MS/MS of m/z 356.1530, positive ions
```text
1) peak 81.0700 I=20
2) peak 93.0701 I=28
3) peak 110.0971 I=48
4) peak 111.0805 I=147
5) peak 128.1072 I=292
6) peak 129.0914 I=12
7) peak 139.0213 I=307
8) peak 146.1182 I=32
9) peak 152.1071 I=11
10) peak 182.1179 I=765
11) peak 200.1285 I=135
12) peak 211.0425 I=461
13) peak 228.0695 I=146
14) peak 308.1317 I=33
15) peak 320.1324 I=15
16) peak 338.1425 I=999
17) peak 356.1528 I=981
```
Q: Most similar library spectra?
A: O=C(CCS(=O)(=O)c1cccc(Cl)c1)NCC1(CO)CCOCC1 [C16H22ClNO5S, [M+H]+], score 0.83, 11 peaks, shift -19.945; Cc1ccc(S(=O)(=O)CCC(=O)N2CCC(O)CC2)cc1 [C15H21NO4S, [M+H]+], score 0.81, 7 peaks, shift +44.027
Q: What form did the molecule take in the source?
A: [M+H]+
Q: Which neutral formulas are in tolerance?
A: C17H25NO5S (+1.1 ppm), C14H26FNO6S (-2.1 ppm), C10H20ClF2N9O (+2.8 ppm), C13H27ClN3O4P (+8.3 ppm); 56 CHNOPSFCl formulas within 10 ppm
Q: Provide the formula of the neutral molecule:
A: C17H25NO5S
Q: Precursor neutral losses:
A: H2O (water) to 338.1425
Q: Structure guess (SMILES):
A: Cc1ccc(S(=O)(=O)CCC(=O)NCC2(CO)CCOCC2)cc1
Q: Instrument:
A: Bruker timsTOF Pro 2
Q: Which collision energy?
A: 20 eV
Q: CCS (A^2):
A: 187.8
